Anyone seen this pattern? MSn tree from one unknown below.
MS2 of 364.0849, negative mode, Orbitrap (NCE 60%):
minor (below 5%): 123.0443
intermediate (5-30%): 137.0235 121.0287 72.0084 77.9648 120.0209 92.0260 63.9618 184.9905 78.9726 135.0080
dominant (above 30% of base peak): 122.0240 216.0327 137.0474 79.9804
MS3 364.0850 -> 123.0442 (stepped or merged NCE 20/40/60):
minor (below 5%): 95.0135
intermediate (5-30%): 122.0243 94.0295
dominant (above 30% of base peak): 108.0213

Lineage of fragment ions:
C17H18NO6S- -(C10H11NO4S)-> C7H7O2-
Adduct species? [M-H]-. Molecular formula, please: C17H19NO6S. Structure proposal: c1(OC)ccc(OC)cc1S(=O)(=O)NC(Cc1ccccc1)C(=O)O.
